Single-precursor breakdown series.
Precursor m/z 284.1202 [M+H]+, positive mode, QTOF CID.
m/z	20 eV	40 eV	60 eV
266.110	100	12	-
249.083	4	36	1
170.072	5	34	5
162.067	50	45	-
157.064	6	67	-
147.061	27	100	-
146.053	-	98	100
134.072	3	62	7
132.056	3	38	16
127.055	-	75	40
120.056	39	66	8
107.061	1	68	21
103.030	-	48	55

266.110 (C16H13FN3+) rules the low-energy spectrum, and 146.053 (C10H7F+) rules the high-energy one.
FORMULA: C16H14FN3O
SMILES: N#Cc1cccnc1N1CC(O)CC1c1ccc(F)cc1
